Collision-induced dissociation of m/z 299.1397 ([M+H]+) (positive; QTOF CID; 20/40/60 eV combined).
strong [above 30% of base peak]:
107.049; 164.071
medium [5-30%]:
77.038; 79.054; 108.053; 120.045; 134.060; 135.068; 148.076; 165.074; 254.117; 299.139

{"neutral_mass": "298.1317", "formula": "C17H18N2O3", "fragments": "164.071 C9H10NO2+, 148.076 C9H10NO+, 135.068 C8H9NO+, 134.060 C8H8NO+, 120.045 C7H6NO+, 107.049 C7H7O+, 79.054 C6H7+, 77.038 C6H5+", "smiles": "NC(=O)COc1cccc(CN2CCOc3ccccc32)c1"}
